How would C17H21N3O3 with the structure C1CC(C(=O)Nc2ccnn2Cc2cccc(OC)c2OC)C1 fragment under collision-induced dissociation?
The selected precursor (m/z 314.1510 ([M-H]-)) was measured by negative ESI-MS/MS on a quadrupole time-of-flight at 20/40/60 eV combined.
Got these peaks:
108.0208:24 185.0592:4 186.0672:11 200.0825:4 202.0623:7 268.1090:5 286.1197:5 314.1514:100
CCS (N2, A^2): 179.5
